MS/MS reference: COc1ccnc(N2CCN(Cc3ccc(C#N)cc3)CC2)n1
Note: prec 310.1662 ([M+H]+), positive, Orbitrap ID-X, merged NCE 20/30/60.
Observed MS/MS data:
>30% at m/z 310.1663 152.0817 121.0643.
5-30% at m/z 126.0660 116.0492 109.0394 95.0601 91.0538.
